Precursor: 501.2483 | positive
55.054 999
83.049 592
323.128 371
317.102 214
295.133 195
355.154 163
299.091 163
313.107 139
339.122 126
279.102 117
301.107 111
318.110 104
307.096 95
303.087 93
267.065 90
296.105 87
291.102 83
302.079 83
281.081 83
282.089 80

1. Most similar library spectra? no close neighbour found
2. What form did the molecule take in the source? [M+H]+
3. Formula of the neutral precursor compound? C28H36O8
4. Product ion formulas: 323.128 C20H19O4+, 83.049 C5H7O+, 55.054 C4H7+
5. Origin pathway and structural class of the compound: Shikimates and Phenylpropanoids > Lignans
6. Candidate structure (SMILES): CC=C(C)C(=O)Oc1c(OC)c(OC)cc2c1-c1c(cc(OC)c(OC)c1OC)CC(C)(O)C(C)C2
7. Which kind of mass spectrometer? Orbitrap ID-X
8. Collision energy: NCE 60%
